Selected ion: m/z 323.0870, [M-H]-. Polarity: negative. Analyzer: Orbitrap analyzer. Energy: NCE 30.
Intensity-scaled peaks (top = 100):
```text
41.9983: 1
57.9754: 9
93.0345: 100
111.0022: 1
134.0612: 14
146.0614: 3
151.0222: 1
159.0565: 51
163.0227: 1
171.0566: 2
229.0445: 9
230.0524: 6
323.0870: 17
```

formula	C18H16N2O2S
smiles	Cc1ccc(C(=O)Nc2nc(COc3ccccc3)cs2)cc1
name	4-methyl-N-[4-(phenoxymethyl)-1,3-thiazol-2-yl]benzamide
